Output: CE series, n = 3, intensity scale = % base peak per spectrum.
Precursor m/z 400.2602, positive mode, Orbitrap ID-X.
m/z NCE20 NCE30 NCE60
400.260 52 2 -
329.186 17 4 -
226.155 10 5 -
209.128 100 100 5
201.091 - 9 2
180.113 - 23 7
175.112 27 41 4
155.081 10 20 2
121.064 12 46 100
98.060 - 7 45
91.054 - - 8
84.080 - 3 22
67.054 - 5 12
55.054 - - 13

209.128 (C11H17N2O2+) is most intense at low collision energy but is overtaken by 121.064 (C8H9O+) at high collision energy.
{"adduct": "[M+H]+", "fragments": "329.186 C19H25N2O3+, 209.128 C11H17N2O2+, 180.113 C9H14N3O+, 175.112 C12H15O+, 155.081 C7H11N2O2+, 121.064 C8H9O+, 98.060 C5H8NO+, 84.080 C5H10N+", "formula": "C23H33N3O3", "smiles": "COc1cccc(CC(NC(=O)C2CCCN(C(=O)N3CCCC3)C2)C2CC2)c1"}
